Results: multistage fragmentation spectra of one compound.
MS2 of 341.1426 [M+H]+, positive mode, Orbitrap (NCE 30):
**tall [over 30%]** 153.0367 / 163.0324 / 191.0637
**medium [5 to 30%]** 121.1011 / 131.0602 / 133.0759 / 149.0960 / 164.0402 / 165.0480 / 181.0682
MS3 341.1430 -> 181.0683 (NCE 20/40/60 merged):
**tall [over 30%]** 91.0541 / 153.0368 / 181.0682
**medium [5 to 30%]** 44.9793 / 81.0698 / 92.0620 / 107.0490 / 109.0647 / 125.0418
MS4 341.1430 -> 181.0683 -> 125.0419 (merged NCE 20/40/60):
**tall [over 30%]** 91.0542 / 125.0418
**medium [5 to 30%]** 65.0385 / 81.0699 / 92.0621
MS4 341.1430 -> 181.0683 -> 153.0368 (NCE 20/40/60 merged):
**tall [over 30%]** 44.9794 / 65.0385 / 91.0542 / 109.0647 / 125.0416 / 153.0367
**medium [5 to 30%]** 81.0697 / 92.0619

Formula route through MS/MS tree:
C18H21N4OS+ -(C8H8N4)-> C10H13OS+ -(C3H4O)-> C7H9S+
C18H21N4OS+ -(C8H8N4)-> C10H13OS+ -(C2H4)-> C8H9OS+
What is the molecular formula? C18H20N4OS. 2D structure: n1nnn(-c2ccc(C)cc2)c1SCCOc1ccc(C)c(C)c1.
